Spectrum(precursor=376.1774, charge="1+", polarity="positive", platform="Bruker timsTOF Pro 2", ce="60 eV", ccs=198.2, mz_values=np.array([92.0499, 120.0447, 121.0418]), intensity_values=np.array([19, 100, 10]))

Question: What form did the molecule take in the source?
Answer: [M+H]+
Question: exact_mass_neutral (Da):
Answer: 375.1695
Question: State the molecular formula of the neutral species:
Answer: C21H21N5O2
Question: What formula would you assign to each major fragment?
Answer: 120.0447 C7H6NO+; 92.0499 C6H6N+
Question: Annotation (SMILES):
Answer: CCc1n[nH]c(-c2ccccc2NC(=O)c2ccc(NC(=O)C3CC3)cc2)n1
